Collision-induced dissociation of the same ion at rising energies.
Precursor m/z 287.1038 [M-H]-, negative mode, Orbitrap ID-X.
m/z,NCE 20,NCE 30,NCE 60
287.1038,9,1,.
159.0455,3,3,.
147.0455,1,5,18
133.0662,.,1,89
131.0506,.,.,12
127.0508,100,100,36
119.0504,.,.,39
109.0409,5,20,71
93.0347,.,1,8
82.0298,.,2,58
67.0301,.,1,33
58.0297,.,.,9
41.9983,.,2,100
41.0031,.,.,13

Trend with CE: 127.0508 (C5H7N2O2-) dominant early, 41.9983 (CNO-) dominant late.
formula: C15H16N2O4
smiles: O=C1CCC(NC(=O)C2COc3ccccc3C2)C(=O)N1
